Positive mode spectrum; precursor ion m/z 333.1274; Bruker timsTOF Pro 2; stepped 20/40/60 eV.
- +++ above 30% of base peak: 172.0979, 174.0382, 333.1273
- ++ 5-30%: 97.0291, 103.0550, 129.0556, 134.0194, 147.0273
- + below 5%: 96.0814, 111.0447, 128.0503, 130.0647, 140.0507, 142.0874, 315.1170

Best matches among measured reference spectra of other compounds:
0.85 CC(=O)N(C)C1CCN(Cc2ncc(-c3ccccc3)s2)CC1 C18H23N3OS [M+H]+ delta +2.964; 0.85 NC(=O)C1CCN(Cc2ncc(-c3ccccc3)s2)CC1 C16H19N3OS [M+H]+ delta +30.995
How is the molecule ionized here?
[M+H]+
Molecular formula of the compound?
C17H20N2O3S
Number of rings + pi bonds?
9
Propose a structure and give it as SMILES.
COCC1(C(=O)O)CCN(Cc2ncc(-c3ccccc3)s2)C1
Best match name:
3-(methoxymethyl)-1-[(5-phenyl-1,3-thiazol-2-yl)methyl]pyrrolidine-3-carboxylic acid
